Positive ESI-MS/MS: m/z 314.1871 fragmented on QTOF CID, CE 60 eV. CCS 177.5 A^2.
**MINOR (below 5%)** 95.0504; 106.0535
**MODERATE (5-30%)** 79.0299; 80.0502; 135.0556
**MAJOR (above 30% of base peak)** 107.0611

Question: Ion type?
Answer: [M+H]+
Question: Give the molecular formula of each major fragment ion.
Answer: 135.0556 C7H7N2O+; 107.0611 C6H7N2+; 79.0299 C4H3N2+
Question: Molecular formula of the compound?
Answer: C18H23N3O2
Question: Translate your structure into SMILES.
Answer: Cc1ccc(C2CC(C)CCN2C(=O)CCc2cnccn2)o1
